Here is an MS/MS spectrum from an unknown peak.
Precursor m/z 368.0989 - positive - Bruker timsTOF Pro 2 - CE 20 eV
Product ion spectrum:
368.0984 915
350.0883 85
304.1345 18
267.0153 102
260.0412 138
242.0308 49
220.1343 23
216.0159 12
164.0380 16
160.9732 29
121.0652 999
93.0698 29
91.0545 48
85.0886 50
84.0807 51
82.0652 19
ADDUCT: [M+H]+
FORMULA: C17H21NO4S2
NAME: 4-[(2-methoxyphenyl)methoxy]-1-(thiophene-3-sulfonyl)piperidine
SMILES: COc1ccccc1COC1CCN(S(=O)(=O)c2ccsc2)CC1
